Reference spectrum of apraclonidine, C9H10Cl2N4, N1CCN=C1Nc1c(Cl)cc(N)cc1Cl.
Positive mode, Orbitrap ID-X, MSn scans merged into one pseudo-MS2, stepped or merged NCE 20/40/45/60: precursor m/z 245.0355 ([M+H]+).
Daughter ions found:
intense (above 30% of base peak): 174.090 [C9H10N4+] 209.059 [C9H10ClN4+] 245.035 [C9H11Cl2N4+] | moderate (5-30%): 44.049 [C2H6N+] 146.071 [C8H8N3+] 147.079 [C8H9N3+] 173.082 [C9H9N4+] 174.982 [C6H5Cl2N2+] 175.098 [C9H11N4+] 199.978 [C7H4Cl2N3+] | faint (below 5%): 105.045 [C6H5N2+] 106.052 [C6H6N2+] 133.063 [C7H7N3+] 147.971 148.074 [C7H8N4+]
